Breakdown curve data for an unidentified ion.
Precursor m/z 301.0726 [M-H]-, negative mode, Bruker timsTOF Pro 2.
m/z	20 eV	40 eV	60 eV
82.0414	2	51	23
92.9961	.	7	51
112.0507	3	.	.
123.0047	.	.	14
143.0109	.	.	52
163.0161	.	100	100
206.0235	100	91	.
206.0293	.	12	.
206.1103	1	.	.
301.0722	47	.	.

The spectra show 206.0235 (C8H4F4NO-) as the strongest signal at low energy, with 163.0161 (C7H3F4-) taking its place at high energy.
Q: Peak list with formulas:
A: 206.0235 C8H4F4NO-; 163.0161 C7H3F4-; 143.0109 C7H2F3-; 123.0047 C7HF2-; 82.0414 C3H4N3-
Q: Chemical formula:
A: C12H10F4N4O
Q: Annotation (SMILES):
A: Cc1nc(CNC(=O)c2ccc(F)c(C(F)(F)F)c2)n[nH]1
